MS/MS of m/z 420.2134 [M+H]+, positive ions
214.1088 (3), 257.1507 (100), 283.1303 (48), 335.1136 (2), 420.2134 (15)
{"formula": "C22H25N7O2", "groups": "methoxy, urea, benzene ring, pyridine, piperazine", "smiles": "c1ccnc(Nc2ccc(N3CCN(C(=O)Nc4cc(C)ccc4OC)CC3)nn2)c1", "instrument": "Orbitrap ID-X", "collision_energy": "NCE 30%"}
